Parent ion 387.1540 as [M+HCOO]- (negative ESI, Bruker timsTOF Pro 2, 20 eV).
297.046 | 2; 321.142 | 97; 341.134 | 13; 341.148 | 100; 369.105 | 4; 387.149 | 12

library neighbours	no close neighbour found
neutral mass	342.1555
candidate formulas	C17H21F3N2O2 (+0.8 ppm), C14H28ClFN2O2S (+4.1 ppm), C14H30O5S2 (+6.8 ppm), C16H27N2O2PS (+7.9 ppm), C15H20F6N2 (+8.0 ppm); 55 CHNOPSFCl formulas within 10 ppm
formula	C17H21F3N2O2
precursor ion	C18H22F3N2O4-
smiles	CC(CC(=O)N1CCC(C(N)=O)CC1)c1ccc(C(F)(F)F)cc1
